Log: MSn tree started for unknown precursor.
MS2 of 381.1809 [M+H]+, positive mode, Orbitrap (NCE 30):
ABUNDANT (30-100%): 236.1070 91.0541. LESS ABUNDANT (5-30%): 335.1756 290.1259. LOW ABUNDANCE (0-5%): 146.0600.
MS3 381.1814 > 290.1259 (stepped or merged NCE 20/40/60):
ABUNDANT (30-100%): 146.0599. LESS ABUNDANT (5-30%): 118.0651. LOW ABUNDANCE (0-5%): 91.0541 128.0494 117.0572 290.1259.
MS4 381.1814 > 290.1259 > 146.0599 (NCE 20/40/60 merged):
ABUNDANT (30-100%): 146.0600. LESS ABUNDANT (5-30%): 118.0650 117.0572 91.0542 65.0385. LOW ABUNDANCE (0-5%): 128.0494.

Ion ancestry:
C22H25N2O4+ -(C7H7)-> C15H18N2O4+ -(C6H10NO3)-> C9H8NO+
1. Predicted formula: C22H24N2O4
2. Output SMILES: CC(C)C(NC(=O)Cn1ccc2ccc(OCc3ccccc3)cc21)C(=O)O
